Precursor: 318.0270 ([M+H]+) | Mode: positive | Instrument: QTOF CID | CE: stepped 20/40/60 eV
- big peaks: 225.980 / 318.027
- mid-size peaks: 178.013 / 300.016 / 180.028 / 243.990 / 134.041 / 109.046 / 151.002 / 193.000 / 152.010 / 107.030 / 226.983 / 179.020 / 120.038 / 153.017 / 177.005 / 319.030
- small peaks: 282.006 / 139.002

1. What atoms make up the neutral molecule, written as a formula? C12H12FNO4S2
2. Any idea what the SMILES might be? O=S(=O)(CC(O)CO)c1nc(-c2ccc(F)cc2)cs1
